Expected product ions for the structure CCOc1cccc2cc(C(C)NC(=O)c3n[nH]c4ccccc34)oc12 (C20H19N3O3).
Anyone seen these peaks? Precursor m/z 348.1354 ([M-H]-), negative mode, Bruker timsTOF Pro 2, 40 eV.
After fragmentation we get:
| m/z | rel. int. |
|---|---|
| 116.0273 | 14 |
| 117.0464 | 100 |
| 144.0336 | 4 |
| 158.0612 | 3 |
| 159.0450 | 8 |
| 160.0399 | 9 |
| 174.0559 | 14 |
| 175.0635 | 75 |
| 176.0712 | 31 |
| 197.0588 | 2 |
| 198.0666 | 38 |
| 204.1025 | 19 |
